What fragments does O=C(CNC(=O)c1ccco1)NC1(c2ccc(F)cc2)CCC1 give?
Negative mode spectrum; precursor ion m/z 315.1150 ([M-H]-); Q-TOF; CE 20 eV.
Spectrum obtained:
m/z,Intensität,Zuordnung
287.0838,100.0,C15H12FN2O3-
315.1156,41.7,C17H16FN2O3-
247.0889,20.1,C13H12FN2O2-
219.0574,11.7,C11H8FN2O2-
164.0518,10.6,C9H7FNO-
150.0203,7.8,C7H4NO3-
177.0471,5.3,C9H6FN2O-
166.0512,4.8,
CCS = 176.0
